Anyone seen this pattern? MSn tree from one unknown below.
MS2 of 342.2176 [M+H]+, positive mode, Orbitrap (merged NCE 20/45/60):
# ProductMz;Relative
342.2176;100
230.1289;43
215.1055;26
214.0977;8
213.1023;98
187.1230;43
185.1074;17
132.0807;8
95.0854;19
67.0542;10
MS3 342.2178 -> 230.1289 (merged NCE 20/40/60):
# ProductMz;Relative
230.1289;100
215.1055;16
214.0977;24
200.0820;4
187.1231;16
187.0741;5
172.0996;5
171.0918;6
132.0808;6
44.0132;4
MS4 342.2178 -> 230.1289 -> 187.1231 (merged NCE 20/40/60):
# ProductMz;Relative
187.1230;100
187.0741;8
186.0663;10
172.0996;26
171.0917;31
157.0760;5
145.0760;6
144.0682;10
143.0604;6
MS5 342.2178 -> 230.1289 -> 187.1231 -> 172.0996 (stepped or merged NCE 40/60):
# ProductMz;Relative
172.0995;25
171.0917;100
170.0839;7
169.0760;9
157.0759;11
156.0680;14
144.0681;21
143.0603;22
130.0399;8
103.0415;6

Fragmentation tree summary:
C20H28N3O2+ -(C7H12O)-> C13H16N3O+ -(CHNO)-> C12H15N2+ -(CH3)-> C11H12N2+
1. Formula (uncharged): C20H27N3O2
2. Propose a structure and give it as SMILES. CCc1nc2ccc(C(=O)NC3CCC(CO)CC3)cc2nc1CC
